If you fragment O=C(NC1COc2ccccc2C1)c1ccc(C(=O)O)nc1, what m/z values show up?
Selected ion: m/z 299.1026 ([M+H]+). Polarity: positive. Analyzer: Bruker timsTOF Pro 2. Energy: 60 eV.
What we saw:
strong (>30%): 131.049 [C9H7O+]
medium (5-30%): 103.054 [C8H7+] 105.070 [C8H9+]
weak (<5%): 77.039 [C6H5+] 79.055 [C6H7+] 104.062 [C8H8+] 133.065 [C9H9O+]
